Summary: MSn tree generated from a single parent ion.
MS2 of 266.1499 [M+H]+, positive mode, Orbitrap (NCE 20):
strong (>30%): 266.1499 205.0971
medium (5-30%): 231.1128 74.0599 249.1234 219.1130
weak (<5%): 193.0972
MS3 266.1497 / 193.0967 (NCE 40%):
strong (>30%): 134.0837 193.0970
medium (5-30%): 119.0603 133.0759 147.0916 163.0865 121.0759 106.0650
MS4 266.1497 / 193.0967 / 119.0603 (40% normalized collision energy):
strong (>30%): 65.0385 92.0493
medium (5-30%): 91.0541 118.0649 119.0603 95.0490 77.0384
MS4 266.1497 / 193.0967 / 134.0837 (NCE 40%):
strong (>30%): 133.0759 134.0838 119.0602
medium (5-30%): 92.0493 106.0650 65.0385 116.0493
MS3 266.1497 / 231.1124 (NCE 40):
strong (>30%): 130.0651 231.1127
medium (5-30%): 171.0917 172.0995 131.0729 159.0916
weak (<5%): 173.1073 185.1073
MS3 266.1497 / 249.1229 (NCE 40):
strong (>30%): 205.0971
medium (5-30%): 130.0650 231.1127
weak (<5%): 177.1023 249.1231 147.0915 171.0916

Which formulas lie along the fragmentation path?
C13H20N3O3+, minus C3H7NO gives C10H13N2O2+, minus C3H6O2 gives C7H7N2+
C13H20N3O3+, minus C3H7NO gives C10H13N2O2+, minus C2H3O2 gives C8H10N2+
C13H20N3O3+, minus H5NO gives C13H15N2O2+
C13H20N3O3+, minus H3N gives C13H17N2O3+
{"formula": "C13H19N3O3", "name": "4-[4-[[(2S)-3-amino-2-hydroxypropyl]amino]phenyl]morpholin-3-one", "smiles": "NCC(O)CNc1ccc(N2CCOCC2=O)cc1"}
